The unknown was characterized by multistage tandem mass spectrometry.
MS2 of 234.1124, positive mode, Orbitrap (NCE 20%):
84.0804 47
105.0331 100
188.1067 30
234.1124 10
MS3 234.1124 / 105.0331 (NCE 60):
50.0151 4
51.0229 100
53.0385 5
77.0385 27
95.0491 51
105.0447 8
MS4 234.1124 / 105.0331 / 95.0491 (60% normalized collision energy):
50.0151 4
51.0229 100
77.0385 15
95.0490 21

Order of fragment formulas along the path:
C13H16NO3+, minus C6H11NO2 gives C7H5O+
1. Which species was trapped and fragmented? [M+H]+
2. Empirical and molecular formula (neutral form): C13H15NO3
3. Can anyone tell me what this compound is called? 1-benzoyl-2-methylpyrrolidine-2-carboxylic acid
4. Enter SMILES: CC1(C(=O)O)CCCN1C(=O)c1ccccc1
